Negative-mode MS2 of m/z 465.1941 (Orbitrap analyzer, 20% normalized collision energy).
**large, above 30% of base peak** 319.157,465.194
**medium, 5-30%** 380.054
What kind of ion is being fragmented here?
[M-H]-
Provide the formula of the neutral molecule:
C28H26N4O3
Parent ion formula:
C28H25N4O3-
Product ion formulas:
319.157 C19H19N4O-
What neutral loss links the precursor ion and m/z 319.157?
C9H6O2
Structure, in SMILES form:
O=C(Nc1cccc(C(=O)N2CCC(c3c[nH]c4ncccc34)CC2)c1)C1Cc2ccccc2O1
